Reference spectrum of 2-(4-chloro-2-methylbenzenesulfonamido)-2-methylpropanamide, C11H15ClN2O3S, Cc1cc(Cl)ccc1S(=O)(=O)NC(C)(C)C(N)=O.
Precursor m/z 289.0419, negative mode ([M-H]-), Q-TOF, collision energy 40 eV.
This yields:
S (> 30 %): 203.9893 [C7H7ClNO2S-] 125.0166 [C7H6Cl-] | M (5–30 %): 140.0275 188.9785 [C7H6ClO2S-] | W (≤ 5 %): 79.9816 [H2NO2S-] 139.0324
Collision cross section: 160.2
